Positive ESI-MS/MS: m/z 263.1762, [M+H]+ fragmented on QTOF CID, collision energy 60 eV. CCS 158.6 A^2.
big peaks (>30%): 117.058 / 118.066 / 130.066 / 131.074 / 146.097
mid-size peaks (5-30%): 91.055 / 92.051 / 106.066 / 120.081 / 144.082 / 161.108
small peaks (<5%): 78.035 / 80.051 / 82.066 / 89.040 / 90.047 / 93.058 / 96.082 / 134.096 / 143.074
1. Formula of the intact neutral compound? C15H22N2O2
2. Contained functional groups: amide; pyridine; piperidine
3. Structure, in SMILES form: C(C)(C)OCC(=O)N1CCC(c2ccccn2)CC1
